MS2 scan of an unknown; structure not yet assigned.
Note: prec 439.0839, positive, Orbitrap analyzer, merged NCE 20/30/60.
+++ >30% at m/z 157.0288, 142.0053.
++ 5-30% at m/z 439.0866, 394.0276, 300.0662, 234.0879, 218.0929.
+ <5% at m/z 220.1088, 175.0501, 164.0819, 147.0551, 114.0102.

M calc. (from [M+H]+): 439.0839 - 1.0073 = 438.0766 Da
Mass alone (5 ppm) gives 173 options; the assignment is C18H19ClN4O5S, error +0.4 ppm, RDBE 11.
Explaining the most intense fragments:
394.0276 C16H13ClN3O5S+, loss of dimethylamine or ethylamine (C2H7N)
218.0929 C11H12N3O2+, loss of C7H8ClNO3S
Rough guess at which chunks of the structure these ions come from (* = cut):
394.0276 *C(=O)c1cn[nH]c1-c1cc(S(=O)(=O)Nc2cc(Cl)ccc2OC)c(C)o1
218.0929 *c1cc(-c2[nH]ncc2C(=O)N(C)C)oc1C
What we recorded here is 5-{4-[(5-CHLORO-2-METHOXYPHENYL)SULFAMOYL]-5-METHYLFURAN-2-YL}-N,N-DIMETHYL-1H-PYRAZOLE-4-CARBOXAMIDE, with formula C18H19ClN4O5S and SMILES COc1ccc(Cl)cc1NS(=O)(=O)c1cc(-c2[nH]ncc2C(=O)N(C)C)oc1C.
